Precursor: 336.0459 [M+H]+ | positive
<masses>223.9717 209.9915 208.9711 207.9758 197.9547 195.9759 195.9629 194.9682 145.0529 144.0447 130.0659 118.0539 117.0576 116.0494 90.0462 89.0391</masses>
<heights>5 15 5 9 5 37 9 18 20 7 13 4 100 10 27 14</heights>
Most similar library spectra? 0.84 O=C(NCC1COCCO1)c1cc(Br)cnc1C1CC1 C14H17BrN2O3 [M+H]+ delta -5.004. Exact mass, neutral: 335.0382. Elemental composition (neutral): C13H14BrN5O. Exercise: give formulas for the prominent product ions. 195.9759 C8H7BrN+, 194.9682 C8H6BrN+, 130.0659 C9H8N+, 117.0576 C8H7N+, 116.0494 C8H6N+. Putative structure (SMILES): O=C(NCCn1ccnn1)c1cc(Br)cnc1C1CC1. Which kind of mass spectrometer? Bruker timsTOF Pro 2. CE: 60 eV. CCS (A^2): 167.8.
